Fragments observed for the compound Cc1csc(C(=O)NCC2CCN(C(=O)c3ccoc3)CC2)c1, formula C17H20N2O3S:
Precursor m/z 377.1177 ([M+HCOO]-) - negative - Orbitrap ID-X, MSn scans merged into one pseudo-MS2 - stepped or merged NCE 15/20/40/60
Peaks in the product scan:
41.9983 2
44.9977 100
56.9803 12
97.0117 66
233.0929 13
331.1119 24
